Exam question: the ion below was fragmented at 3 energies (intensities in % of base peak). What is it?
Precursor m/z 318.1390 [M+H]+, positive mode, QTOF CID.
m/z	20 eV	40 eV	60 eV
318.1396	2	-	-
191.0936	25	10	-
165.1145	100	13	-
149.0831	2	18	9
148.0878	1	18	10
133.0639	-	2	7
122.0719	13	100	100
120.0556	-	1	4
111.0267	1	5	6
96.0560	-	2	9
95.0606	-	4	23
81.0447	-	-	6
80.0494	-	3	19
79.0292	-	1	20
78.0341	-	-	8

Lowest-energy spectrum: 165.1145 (C8H13N4+) on top. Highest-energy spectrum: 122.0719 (C6H8N3+) on top.
Write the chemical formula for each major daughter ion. 191.0936 C9H11N4O+; 165.1145 C8H13N4+; 149.0831 C7H9N4+; 148.0878 C8H10N3+; 122.0719 C6H8N3+; 95.0606 C5H7N2+; 80.0494 C5H6N+; 79.0292 C4H3N2+. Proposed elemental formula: C15H19N5OS. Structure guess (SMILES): O=C(NCCc1cccs1)N1CCN(c2ncccn2)CC1.
